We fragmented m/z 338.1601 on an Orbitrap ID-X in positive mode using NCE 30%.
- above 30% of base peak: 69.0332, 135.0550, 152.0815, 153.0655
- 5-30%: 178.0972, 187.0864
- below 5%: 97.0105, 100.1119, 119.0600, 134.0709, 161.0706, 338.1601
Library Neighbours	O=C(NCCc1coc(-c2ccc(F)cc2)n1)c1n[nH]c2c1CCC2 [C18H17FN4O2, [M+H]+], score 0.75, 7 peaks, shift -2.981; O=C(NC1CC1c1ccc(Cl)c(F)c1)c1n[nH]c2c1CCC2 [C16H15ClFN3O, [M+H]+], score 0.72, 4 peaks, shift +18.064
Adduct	[M+H]+
Candidate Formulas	C13H20ClN9 (-0.6 ppm), C18H27NOS2 (-1.7 ppm), C18H19N5O2 (-3.1 ppm), C11H24F4N3O2P (-4.2 ppm); 20 CHNOPSFCl formulas within 5 ppm
Formula	C18H19N5O2
Rdbe	12
Smiles	n1[nH]c2c(c1C(=O)NC(C)Cc1nc(-c3ccccc3)no1)CCC2
